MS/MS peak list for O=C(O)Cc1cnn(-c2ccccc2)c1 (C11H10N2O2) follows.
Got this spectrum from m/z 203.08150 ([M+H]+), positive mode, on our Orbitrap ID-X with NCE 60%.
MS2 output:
       mz      RA % annotation
=============================
157.07600        60  C10H9N2+
156.06807        15  C10H8N2+
142.05248        16   C9H6N2+
140.04937        29   C10H6N+
130.06497       100
128.04929        37    C9H6N+
117.05711        35
104.04919        36
103.05395        46
 95.04886        60
 77.03823        40     C6H5+
 54.03355        21
